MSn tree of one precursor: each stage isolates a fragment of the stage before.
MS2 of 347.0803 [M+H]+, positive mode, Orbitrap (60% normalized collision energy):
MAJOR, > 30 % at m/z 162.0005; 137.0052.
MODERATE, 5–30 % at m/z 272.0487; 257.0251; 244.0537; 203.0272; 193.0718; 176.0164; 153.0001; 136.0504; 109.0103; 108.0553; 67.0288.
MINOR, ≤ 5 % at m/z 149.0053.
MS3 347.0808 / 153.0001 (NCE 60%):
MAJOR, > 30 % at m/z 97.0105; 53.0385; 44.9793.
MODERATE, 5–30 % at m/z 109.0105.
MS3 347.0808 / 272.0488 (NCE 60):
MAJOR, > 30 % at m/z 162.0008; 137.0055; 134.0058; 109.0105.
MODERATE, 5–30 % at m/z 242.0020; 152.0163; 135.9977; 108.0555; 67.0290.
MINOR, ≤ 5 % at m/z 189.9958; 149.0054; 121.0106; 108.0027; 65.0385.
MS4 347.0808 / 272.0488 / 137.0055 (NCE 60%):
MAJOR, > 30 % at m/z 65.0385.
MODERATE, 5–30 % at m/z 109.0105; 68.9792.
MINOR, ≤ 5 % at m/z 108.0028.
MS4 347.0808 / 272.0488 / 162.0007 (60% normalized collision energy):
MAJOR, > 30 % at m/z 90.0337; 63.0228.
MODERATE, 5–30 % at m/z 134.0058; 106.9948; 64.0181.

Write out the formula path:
C15H15N4O4S+, minus C8H10N4O2 gives C7H5O2S+
C15H15N4O4S+, minus C2H5NO2 gives C13H10N3O2S+, minus C6H5N3O gives C7H5OS+
Q: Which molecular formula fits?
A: C15H14N4O4S
Q: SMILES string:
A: n1(C)c(=O)n(C)c(=O)c2nc(Sc3ccccc3C(=O)O)n(C)c21
Q: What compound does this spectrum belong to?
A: 2-[(1,3,9-trimethyl-2,6-dioxo-2,3,6,9-tetrahydro-1H-purin-8-yl)sulfanyl]benzoic acid
